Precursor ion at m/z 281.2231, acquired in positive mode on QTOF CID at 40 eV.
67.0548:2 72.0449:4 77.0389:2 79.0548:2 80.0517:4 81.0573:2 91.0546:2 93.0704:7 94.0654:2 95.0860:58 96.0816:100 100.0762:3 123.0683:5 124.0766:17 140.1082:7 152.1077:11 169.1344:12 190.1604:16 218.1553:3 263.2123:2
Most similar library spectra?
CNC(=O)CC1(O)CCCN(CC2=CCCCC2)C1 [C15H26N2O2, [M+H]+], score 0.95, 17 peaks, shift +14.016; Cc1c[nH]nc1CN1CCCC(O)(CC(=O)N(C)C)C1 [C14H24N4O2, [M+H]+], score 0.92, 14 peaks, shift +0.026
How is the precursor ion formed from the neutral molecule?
[M+H]+
What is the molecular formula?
C16H28N2O2
Fragment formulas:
124.0766 C7H10NO+; 96.0816 C6H10N+; 95.0860 C7H11+
Annotation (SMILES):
CN(C)C(=O)CC1(O)CCCN(CC2=CCCCC2)C1
